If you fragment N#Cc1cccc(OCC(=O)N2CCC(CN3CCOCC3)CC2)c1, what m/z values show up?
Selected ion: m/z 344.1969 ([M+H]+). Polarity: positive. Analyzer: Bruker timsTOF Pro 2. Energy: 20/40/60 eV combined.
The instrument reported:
[77.039, 28] C6H5+;[82.065, 45] C5H8N+;[96.081, 27] C6H10N+;[98.097, 479] C6H12N+;[100.076, 125] C5H10NO+;[102.034, 199] C7H4N+;[104.050, 88] C7H6N+;[110.097, 20] C7H12N+;[111.104, 39] C7H13N+;[130.041, 34];[132.045, 217] C8H6NO+;[229.134, 279] C14H17N2O+;[257.129, 224] C15H17N2O2+;[344.197, 999] C19H26N3O3+
